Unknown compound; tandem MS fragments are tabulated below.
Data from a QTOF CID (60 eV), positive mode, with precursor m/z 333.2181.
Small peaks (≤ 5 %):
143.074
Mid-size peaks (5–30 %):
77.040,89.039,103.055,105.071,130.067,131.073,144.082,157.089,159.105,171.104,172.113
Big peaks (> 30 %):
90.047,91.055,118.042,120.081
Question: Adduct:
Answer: [M+H]+
Question: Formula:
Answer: C19H28N2O3
Question: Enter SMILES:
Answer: CC1CN(Cc2ccc(C(=O)N3CCCC3CO)cc2)CC(C)O1
